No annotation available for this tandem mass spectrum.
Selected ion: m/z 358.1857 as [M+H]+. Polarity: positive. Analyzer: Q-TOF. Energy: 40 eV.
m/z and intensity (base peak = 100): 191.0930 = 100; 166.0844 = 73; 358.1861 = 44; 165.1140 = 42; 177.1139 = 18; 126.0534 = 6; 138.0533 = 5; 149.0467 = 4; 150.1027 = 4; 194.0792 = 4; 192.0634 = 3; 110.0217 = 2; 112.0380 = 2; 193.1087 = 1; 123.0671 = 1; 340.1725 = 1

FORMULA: C16H22F3N5O
SMILES: C1CCN(CC(F)(F)F)CC1C(=O)Nc1cncnc1N1CCCC1
NAME: N-[4-(pyrrolidin-1-yl)pyrimidin-5-yl]-1-(2,2,2-trifluoroethyl)piperidine-3-carboxamide
